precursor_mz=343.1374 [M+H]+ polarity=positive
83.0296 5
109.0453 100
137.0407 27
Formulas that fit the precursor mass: C18H16F2N4O (+2.6 ppm), C12H18F4N4O3 (-4.0 ppm), C14H23N4O2PS (+6.4 ppm), C13H19FN6O2S (+7.9 ppm); 67 CHNOPSFCl formulas within 10 ppm. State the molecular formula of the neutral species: C18H16F2N4O. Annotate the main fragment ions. 137.0407 C8H6FO+; 109.0453 C7H6F+. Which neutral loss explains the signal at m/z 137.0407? C10H11FN4. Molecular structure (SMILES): Cc1ccc(C(=O)Nc2nnn(Cc3ccccc3F)c2C)cc1F. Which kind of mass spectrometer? Bruker timsTOF Pro 2. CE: 40 eV. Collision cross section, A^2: 181.4.
